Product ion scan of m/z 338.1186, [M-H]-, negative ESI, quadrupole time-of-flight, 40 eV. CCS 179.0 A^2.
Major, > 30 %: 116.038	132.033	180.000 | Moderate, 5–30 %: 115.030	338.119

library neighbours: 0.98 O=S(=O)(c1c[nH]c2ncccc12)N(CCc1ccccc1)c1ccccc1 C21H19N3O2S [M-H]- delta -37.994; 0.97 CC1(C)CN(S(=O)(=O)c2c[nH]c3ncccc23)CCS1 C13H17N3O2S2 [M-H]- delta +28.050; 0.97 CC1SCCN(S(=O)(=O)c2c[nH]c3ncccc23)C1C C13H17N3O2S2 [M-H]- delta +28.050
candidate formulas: C13H15F2N7O2 (+1.0 ppm), C15H21N3O4S (+1.8 ppm), C12H19F2N3O6 (+5.0 ppm), C15H22ClN5S (-7.6 ppm); 58 CHNOPSFCl formulas within 10 ppm
formula: C15H21N3O4S
smiles: COCC1CN(S(=O)(=O)c2c[nH]c3ncccc23)CC(C)(C)O1
